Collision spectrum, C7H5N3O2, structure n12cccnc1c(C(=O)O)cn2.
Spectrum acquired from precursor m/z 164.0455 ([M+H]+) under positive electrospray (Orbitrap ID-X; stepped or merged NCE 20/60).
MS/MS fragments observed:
**Low [up to 5%]** 41.039, 52.018, 66.034, 67.029, 81.045, 136.051
**Mid [5 to 30%]** 56.049, 64.018, 82.029, 91.029, 97.040, 108.056, 109.040, 118.040
**High [over 30%]** 146.035, 164.045
